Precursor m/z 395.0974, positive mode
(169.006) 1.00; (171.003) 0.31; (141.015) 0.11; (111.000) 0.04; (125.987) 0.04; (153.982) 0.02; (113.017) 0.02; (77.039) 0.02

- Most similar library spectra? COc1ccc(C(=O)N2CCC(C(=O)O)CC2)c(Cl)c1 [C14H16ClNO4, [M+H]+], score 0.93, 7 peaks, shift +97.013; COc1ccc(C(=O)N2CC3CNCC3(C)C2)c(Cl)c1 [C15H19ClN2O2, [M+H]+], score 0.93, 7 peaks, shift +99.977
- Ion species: [M+H]+
- Formula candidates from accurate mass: C19H17ClF2N2O3 (+1.4 ppm), C19H17ClF6 (-5.5 ppm), C17H16F6N2S (-9.4 ppm); 199 CHNOPSFCl formulas within 10 ppm
- Neutral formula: C19H17ClF2N2O3
- Translate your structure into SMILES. COc1ccc(Cl)cc1C(=O)N1CCN(C(=O)c2ccc(F)cc2F)CC1
- Compound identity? 1-(5-chloro-2-methoxybenzoyl)-4-(2,4-difluorobenzoyl)piperazine
- Instrument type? Bruker timsTOF Pro 2
- Collision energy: 40 eV
- Collision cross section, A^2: 192.4
